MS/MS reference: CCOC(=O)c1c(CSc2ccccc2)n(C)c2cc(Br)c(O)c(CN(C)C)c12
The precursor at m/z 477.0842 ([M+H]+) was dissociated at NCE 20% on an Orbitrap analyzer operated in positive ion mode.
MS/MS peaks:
477.084	18
432.027	100
388.001	8
323.016	7
293.976	9
152.107	5
46.065	41
